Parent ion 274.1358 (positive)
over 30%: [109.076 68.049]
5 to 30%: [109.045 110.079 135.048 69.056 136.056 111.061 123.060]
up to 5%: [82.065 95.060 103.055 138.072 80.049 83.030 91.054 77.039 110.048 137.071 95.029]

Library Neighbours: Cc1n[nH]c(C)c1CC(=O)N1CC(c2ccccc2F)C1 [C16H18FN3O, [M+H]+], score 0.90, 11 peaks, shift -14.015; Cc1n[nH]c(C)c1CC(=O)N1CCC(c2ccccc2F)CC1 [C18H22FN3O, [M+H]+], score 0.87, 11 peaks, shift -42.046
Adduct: [M+H]+
Formula: C15H16FN3O
Fragments: 136.056 C8H7FN+; 135.048 C8H6FN+; 109.076 C6H9N2+; 109.045 C7H6F+; 68.049 C4H6N+
Smiles: Cc1n[nH]c(C)c1CC(=O)N1Cc2cccc(F)c2C1
Name: 2-(3,5-dimethyl-1H-pyrazol-4-yl)-1-(4-fluoro-2,3-dihydro-1H-isoindol-2-yl)ethan-1-one
Instrument: Bruker timsTOF Pro 2
Collision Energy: 60 eV
Ccs: 170.7
